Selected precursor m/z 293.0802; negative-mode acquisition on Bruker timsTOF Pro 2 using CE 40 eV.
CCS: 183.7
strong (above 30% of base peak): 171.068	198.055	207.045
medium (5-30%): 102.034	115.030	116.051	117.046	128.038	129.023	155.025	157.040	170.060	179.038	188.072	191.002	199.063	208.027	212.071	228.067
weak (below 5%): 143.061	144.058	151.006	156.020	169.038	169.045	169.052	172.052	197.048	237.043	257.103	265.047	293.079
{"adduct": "[M-H]-", "formula": "C13H15ClN4O2", "smiles": "CCOCC(=O)Nc1ccc(-c2n[nH]c(C)n2)c(Cl)c1"}
